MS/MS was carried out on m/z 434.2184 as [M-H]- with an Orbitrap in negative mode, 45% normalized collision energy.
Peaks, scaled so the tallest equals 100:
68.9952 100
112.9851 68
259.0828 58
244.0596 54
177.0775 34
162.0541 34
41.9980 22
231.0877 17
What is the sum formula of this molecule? C24H29N5O3
Output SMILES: Cn1c(=O)n(C)c2nc(NC(=O)CCC(=O)N3CCC(C)(c4ccccc4)CC3)ccc21
